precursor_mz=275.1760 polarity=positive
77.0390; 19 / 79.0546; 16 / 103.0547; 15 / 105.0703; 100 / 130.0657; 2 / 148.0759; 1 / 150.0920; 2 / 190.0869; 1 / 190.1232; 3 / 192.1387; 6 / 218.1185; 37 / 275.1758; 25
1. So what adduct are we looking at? [M+H]+
2. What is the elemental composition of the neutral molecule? C16H22N2O2
3. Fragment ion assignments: 218.1185 C13H16NO2+; 105.0703 C8H9+; 103.0547 C8H7+; 79.0546 C6H7+; 77.0390 C6H5+
4. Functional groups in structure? urea; benzene ring
5. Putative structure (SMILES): O=C(NC1CC1)N(CCc1ccccc1)C1CCOC1
6. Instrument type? Bruker timsTOF Pro 2
7. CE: 20/40/60 eV combined
8. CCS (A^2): 159.9
